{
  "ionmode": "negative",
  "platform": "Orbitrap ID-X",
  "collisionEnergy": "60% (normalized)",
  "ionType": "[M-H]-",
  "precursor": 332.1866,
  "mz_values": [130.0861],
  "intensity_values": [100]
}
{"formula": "C19H27NO4", "smiles": "CC(C)CC(NC(=O)Cc1ccc2c(c1)CCC(C)(C)O2)C(=O)O"}
